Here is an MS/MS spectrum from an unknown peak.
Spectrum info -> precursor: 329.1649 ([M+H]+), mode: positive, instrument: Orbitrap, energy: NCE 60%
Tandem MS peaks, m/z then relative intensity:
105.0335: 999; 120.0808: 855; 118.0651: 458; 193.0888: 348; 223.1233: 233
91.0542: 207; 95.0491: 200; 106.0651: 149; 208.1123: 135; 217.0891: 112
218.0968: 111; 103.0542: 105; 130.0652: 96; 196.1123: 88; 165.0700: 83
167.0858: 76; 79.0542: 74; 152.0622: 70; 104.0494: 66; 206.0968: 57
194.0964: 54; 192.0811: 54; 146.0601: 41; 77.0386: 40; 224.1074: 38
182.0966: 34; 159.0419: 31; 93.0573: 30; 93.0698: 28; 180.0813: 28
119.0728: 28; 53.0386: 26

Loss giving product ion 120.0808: C14H11NO
Do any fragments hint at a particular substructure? 105.0335 = benzoyl
Molecular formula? C22H20N2O
Substructures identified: ketone; aniline nitrogen; benzene ring
Common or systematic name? (1,3-Diphenyl-2-imidazolidinyl)(phenyl)methanone
Annotation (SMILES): O=C(c1ccccc1)C1N(c2ccccc2)CCN1c1ccccc1
